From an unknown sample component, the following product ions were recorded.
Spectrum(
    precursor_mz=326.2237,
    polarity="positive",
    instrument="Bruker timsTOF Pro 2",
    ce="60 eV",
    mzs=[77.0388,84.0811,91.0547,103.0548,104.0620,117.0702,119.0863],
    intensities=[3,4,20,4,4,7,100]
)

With [M+H]+ as the ion type, we get M = 326.2237 - 1.0073 = 325.2164.
Elemental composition C20H27N3O (+3.1 ppm, RDBE 9), picked from 15 formulas within 10 ppm.
Product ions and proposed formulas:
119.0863 C9H11+, loss of C11H17N3O
117.0702 C9H9+, loss of C11H19N3O
104.0620 C8H8+, loss of C12H20N3O
103.0548 C8H7+, loss of C12H21N3O
91.0547 C7H7+, loss of C13H21N3O; benzyl/tropylium
Parts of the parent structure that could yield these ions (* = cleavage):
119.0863 *Cc1ccc(C)cc1C
117.0702 *Cc1ccc(C)cc1C
104.0620 *c1ccc(C)cc1C
103.0548 *c1ccc(C)cc1C
With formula C20H27N3O, the structure that explains the spectrum is c1(CCC(=O)N2CCCC2Cn2ccnc2C)ccc(C)cc1C.
